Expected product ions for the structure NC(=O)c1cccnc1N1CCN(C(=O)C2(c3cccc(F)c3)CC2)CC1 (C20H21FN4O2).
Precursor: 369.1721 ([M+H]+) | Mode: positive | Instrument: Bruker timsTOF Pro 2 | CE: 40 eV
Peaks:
strong (>30%): 135.061 [C9H8F+]
medium (5-30%): 115.055 133.045 [C9H6F+] 172.088
weak (<5%): 109.046 [C7H6F+]
CCS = 186.2
